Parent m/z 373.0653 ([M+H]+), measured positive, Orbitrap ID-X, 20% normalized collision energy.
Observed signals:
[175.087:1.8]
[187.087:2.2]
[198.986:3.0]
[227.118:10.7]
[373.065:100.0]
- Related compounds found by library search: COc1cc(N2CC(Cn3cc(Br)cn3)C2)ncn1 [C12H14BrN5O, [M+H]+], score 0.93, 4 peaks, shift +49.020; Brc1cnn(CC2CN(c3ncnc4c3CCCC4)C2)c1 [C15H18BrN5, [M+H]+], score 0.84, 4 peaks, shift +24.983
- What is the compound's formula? C17H17BrN4O
- 2D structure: COc1ccc2nccc(N3CC(Cn4cc(Br)cn4)C3)c2c1
